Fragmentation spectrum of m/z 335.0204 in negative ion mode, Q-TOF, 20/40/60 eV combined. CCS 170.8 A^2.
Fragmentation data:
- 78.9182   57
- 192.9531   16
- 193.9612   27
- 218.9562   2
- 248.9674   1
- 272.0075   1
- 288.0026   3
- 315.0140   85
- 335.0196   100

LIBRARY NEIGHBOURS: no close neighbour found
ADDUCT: [M-H]-
FORMULA: C15H14BrFN2O
PRECURSOR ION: C15H13BrFN2O-
FRAGMENTS: 315.0140 C15H12BrN2O-; 193.9612 C8H5BrN-; 192.9531 C8H4BrN-; 78.9182 Br-
DIAGNOSTIC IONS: 78.9182 = bromide
RDBE: 9
SMILES: O=C(c1cc2ccc(Br)cc2[nH]1)N1CC(F)(C2CC2)C1
